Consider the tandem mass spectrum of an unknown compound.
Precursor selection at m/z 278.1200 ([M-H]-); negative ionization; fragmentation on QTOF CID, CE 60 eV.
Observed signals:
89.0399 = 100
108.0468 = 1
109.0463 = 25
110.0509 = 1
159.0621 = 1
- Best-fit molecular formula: C15H18FNO3
- What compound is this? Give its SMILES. Cc1c(F)cccc1C(=O)N1CCC(CC(=O)O)CC1
